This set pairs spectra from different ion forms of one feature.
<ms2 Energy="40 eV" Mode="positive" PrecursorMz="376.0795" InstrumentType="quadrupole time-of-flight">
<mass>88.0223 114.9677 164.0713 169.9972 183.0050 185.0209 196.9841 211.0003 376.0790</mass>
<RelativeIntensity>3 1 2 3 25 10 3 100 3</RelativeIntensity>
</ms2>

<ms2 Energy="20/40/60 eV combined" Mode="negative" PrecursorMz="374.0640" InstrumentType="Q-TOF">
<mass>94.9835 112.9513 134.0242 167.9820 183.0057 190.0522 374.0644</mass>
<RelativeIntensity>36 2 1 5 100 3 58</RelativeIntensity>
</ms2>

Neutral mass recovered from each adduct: 375.0722 from 376.0795 as [M+H]+, 375.0713 from 374.0640 as [M-H]-.
FORMULA: C17H17N3O3S2
FRAGMENTS: from the [M-H]- precursor, 183.0057 C7H7N2S2-, 167.9820 C6H4N2S2-
SMILES: CN(C)c1nc2sc(C(=O)Nc3ccc4c(c3)OCCCO4)cc2s1
